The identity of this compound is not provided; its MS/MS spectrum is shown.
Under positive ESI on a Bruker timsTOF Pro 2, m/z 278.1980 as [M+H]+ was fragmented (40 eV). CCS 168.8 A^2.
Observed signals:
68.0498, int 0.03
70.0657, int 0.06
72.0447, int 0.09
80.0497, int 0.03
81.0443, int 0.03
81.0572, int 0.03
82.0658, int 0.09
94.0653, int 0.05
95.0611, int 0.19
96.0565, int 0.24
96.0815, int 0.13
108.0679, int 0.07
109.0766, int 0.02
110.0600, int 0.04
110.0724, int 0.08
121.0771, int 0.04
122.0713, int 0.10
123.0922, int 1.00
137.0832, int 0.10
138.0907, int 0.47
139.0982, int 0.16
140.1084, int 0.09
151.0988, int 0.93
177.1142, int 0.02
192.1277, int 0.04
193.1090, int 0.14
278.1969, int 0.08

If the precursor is [M+H]+, then M = 278.1980 - 1.0073 = 277.1907 Da.
Formula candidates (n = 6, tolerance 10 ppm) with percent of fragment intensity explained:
C14H23N5O +1.7 ppm, 100%
C11H24FN5O2 -2.5 ppm, 17%
C12H28N3O2P -4.3 ppm, 47%
C13H28ClN3O -4.9 ppm, 32%
C13H27NO5 +6.5 ppm, 29%
Since C14H23N5O explains more fragment intensity than any rival, it was chosen (+1.7 ppm, RDBE 6).
Going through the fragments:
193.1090 C9H13N4O+, loss of C5H11N
151.0988 C7H11N4+, loss of C7H13NO
139.0982 C6H11N4+, loss of C8H13NO
138.0907 C8H12NO+, loss of C6H12N4
123.0922 C7H11N2+, loss of C7H13N3O
96.0565 C4H6N3+, loss of C10H18N2O
95.0611 C5H7N2+, loss of C9H17N3O
Here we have N-cyclopentyl-3-{3-methyl-5H,6H,7H,8H-[1,2,4]triazolo[4,3-a]pyrazin-7-yl}propanamide, C14H23N5O, whose SMILES is Cc1nnc2n1CCN(CCC(=O)NC1CCCC1)C2.
